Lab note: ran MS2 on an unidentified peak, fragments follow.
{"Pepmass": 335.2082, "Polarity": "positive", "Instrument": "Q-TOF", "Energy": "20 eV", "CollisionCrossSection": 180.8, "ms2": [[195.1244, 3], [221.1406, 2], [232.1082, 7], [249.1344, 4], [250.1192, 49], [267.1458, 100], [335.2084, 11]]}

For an [M+H]+ ion, the uncharged species has mass 335.2082 - 1.0073 = 334.2009 Da.
20 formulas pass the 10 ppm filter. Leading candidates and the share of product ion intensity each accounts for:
C10H26N10OS -0.8 ppm, 100%
C17H26N4O3 +1.3 ppm, 100%
C15H31N2O4P -3.7 ppm, 100%
Parsimony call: C17H26N4O3 (+1.3 ppm, RDBE 7) beats C10H26N10OS, which covers the fragments equally but needs more heteroatom kinds.
Product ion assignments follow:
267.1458 C12H19N4O3+, loss of C5H8
250.1192 C12H16N3O3+, loss of C5H11N
249.1344 C12H17N4O2+, loss of C5H10O
232.1082 C12H14N3O2+, loss of C5H13NO
195.1244 C9H15N4O+, loss of C8H12O2
Fragment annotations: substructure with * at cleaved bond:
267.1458 *OC(C)C(=O)N1CCCC(c2cc(C(N)=O)[nH]n2)C1
250.1192 *OC(C)C(=O)N1CCCC(c2cc(C(*)=O)[nH]n2)C1
249.1344 *C(C)C(=O)N1CCCC(c2cc(C(N)=O)[nH]n2)C1
232.1082 *C(=O)c1cc(C2CCCN(C(=O)C(*)C)C2)n[nH]1
The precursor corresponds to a C17H26N4O3 species with structure C1CCC(c2cc(C(N)=O)[nH]n2)CN1C(=O)C(C)OC1CCCC1.
